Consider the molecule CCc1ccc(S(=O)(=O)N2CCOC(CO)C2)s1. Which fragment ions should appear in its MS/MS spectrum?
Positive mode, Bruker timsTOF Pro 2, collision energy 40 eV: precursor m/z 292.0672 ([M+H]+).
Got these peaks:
99.027   100
174.988   49
127.022   40
77.039   27
111.027   14
67.055   9
85.011   9
98.060   9
136.007   7
100.077   4
113.042   3
86.060   3
65.039   3
